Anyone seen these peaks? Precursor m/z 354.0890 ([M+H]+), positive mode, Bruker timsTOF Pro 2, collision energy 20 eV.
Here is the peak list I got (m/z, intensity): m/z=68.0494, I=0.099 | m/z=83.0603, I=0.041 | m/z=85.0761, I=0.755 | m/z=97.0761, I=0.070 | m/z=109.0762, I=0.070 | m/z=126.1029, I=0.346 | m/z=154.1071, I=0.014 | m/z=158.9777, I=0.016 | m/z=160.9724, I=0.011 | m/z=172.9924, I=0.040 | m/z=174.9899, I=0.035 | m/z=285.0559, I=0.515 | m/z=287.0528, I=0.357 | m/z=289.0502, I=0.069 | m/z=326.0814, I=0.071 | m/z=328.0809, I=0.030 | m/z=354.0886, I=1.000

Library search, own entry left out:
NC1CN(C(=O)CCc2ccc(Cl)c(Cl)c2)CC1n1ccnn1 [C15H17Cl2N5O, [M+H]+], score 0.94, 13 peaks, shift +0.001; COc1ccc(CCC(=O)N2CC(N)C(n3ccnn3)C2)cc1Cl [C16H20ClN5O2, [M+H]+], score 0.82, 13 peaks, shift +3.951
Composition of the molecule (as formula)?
C15H17Cl2N5O
From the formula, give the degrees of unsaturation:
9
Molecular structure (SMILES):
c1cc(Cl)cc(Cl)c1CCC(=O)N1CC(N)C(n2ccnn2)C1
